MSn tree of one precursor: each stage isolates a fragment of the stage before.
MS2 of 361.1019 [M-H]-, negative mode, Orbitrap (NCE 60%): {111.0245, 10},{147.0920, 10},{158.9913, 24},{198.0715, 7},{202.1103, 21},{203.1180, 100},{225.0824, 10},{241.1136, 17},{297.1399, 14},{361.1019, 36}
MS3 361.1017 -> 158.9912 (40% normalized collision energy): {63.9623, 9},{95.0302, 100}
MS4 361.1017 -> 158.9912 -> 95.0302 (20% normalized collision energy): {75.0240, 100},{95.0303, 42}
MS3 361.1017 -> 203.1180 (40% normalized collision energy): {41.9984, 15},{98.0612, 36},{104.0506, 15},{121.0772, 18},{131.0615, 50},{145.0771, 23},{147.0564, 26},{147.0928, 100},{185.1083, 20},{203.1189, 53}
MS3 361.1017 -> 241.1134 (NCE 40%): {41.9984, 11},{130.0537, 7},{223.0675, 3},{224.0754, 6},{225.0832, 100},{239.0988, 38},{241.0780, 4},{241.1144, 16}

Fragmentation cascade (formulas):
C18H18FN2O3S- -(C6H3FO2S)-> C12H15N2O-
1. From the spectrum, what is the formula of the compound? C18H19FN2O3S
2. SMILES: C1CCCN(c2cc(NS(=O)(=O)c3ccc(F)cc3)ccc2C)C1=O
